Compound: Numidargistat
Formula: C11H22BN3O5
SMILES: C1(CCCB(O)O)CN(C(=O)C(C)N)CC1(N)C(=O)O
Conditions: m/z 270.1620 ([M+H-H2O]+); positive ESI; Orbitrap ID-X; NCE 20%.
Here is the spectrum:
44.049;6
181.114;39
199.125;28
206.146;5
252.152;100
270.162;25
